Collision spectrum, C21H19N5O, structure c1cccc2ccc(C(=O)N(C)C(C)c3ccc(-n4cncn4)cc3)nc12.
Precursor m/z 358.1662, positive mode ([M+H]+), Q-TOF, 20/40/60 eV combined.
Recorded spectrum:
- +++ (30-100%): 128.0500 [C9H6N+] 145.0758 [C9H9N2+] 172.0870 [C10H10N3+] 358.1663 [C21H20N5O+]
- ++ (5-30%): 118.0655 131.0609 169.0761 [C11H9N2+] 174.1017 [C10H12N3+] 187.0879 [C11H11N2O+] 201.1136 [C11H13N4+]
- + (0-5%): 104.0623 [C8H8+] 160.0870 [C9H10N3+]
Collision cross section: 201.2
